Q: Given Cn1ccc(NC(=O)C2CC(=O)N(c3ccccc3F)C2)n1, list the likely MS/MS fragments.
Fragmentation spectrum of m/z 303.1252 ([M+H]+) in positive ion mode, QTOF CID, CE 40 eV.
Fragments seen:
MZ <- c(180.0773, 178.0668, 162.0673, 152.0828, 134.0721, 124.0563, 98.0722, 77.0397)
intensity <- c(21, 3, 5, 54, 60, 100, 7, 5)
ann <- c("C8H10N3O2+", "C10H9FNO+", NA, NA, NA, "C7H7FN+", "C4H8N3+", NA)
